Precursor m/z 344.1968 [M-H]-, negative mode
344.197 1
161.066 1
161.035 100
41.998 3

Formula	C19H27N3O3
Diagnostic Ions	41.998 = cyanate
Smiles	CCCCC(CC)CNC(=O)CCn1c(=O)[nH]c2ccccc2c1=O
Instrument	Orbitrap ID-X
Collision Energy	NCE 45
